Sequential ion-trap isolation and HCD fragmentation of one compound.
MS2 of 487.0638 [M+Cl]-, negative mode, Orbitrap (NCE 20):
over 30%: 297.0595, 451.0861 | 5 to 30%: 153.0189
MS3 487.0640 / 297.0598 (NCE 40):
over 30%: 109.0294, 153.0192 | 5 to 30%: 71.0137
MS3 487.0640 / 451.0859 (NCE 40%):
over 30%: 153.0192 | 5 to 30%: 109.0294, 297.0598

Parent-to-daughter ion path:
C20H20ClO12-, minus C7H7ClO4 gives C13H13O8-
C20H20ClO12-, minus ClH gives C20H19O12-
Q: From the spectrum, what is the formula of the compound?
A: C20H20O12
Q: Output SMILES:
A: O=C(OCC1OC(OC(=O)c2ccc(O)c(O)c2)C(O)C(O)C1O)c1ccc(O)c(O)c1
